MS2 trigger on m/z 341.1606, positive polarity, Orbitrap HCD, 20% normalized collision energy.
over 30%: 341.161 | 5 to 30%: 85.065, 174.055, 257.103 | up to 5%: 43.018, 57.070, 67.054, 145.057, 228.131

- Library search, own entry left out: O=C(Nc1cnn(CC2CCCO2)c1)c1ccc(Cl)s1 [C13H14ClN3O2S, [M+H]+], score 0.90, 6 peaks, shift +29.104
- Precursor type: [M+H]+
- Formula: C18H20N4O3
- Annotated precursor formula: C18H21N4O3+
- Annotate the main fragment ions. 257.103 C13H13N4O2+, 174.055 C10H8NO2+, 85.065 C5H9O+
- Connectivity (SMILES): O=C1CCc2cc(C(=O)Nc3cnn(CC4CCCO4)c3)ccc2N1
